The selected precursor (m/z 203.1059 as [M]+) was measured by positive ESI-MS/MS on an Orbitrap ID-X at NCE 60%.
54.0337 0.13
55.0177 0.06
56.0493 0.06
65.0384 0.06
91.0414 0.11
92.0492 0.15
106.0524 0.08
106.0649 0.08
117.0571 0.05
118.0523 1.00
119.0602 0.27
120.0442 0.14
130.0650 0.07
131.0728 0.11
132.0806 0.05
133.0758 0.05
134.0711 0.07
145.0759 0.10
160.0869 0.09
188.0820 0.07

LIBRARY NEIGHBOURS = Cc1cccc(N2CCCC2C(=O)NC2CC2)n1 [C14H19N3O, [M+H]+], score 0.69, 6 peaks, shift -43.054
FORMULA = C11H13N3O
PRECURSOR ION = C11H13N3O+
FRAGMENTS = 119.0602 C7H7N2+; 118.0523 C7H6N2+; 92.0492 C6H6N+
RDBE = 7
SMILES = CC1CC(=O)NN=C1c1ccc(N)cc1
